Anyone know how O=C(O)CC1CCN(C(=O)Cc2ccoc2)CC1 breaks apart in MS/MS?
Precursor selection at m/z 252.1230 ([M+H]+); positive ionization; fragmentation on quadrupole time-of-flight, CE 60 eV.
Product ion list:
67.043 12 C4H5N+
77.039 20 C6H5+
79.055 56 C6H7+
80.051 8 C5H6N+
81.034 21 C5H5O+
81.071 57 C6H9+
82.066 100 C5H8N+
83.050 13 C5H7O+
84.082 11 C5H10N+
85.066 44 C5H9O+
95.050 12 C6H7O+
105.035 13 C7H5O+
